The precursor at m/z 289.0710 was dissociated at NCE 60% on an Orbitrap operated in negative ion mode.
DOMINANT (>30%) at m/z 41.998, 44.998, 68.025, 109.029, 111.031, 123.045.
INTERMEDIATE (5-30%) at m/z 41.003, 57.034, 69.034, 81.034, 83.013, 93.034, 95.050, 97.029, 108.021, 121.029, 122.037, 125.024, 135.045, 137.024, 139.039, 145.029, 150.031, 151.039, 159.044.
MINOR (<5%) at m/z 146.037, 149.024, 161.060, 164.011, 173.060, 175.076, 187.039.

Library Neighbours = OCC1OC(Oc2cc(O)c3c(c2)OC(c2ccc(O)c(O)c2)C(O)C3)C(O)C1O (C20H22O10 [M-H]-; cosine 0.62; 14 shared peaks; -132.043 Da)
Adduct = [M-H]-
Candidate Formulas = C9H15N4O5P (+0.9 ppm), C10H21Cl2FN2S (-1.3 ppm), C10H14F4O5 (+1.9 ppm), C16H15FO2S (+2.1 ppm), C15H14O6 (-2.6 ppm); 23 CHNOPSFCl formulas within 5 ppm
Formula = C15H14O6
Fragments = 123.045 C7H7O2-, 109.029 C6H5O2-, 97.029 C5H5O2-, 95.050 C6H7O-, 57.034 C3H5O-
Rdbe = 9
Np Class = Shikimates and Phenylpropanoids / Flavonoids / Flavan-3-ols
Smiles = Oc1cc(O)c2c(c1)OC(c1ccc(O)c(O)c1)C(O)C2
Name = (+)-catechin
